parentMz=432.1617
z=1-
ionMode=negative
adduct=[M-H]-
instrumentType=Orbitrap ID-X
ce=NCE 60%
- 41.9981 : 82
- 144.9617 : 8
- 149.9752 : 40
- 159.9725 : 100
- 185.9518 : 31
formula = C23H29Cl2N3O
smiles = CCCCN1CCC(N(Cc2ccccc2)C(=O)Nc2ccc(Cl)c(Cl)c2)CC1
name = NAcM-OPT
